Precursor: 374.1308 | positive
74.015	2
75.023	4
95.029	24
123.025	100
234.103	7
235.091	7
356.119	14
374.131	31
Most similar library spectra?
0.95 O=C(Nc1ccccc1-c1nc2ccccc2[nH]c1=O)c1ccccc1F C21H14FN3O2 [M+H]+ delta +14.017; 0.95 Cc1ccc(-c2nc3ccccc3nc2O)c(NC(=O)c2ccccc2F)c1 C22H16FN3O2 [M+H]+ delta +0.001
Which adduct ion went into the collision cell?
[M+H]+
Exact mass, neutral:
373.1227
Give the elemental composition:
C22H16FN3O2
What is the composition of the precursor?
C22H17FN3O2+
RDB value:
16
Give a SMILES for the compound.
Cc1ccc(NC(=O)c2cccc(F)c2)c(-c2nc3ccccc3nc2O)c1
State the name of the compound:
3-fluoro-N-[2-(3-hydroxyquinoxalin-2-yl)-4-methylphenyl]benzamide
MS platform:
Bruker timsTOF Pro 2
Which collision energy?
stepped 20/40/60 eV
CCS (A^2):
186.1
